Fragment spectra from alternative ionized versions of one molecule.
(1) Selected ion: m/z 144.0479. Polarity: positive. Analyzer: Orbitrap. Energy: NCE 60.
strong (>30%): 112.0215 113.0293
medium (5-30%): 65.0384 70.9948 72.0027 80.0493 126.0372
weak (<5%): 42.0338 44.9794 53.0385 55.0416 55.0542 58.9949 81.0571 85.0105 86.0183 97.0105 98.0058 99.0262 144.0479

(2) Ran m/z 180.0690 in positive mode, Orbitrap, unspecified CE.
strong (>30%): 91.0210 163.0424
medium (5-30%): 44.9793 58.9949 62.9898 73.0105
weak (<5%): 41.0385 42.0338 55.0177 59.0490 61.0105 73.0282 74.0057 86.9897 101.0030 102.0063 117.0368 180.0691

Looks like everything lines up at 179.0618 from 144.0479 as [M+H-2H2O]+, 179.0617 from 180.0690 as [M+H]+ neutral.
Formula	C6H13NO3S
Fragments	from the [M+H-2H2O]+ precursor, 126.0372 C6H8NS+; 113.0293 C5H7NS+; 112.0215 C5H6NS+; 72.0027 C3H4S+; 70.9948 C3H3S+
Class	Organic acids and derivatives > Carboxylic acids and derivatives > Amino acids, peptides, and analogues
Smiles	NC(CSCCCO)C(=O)O
Name	Fudosteine
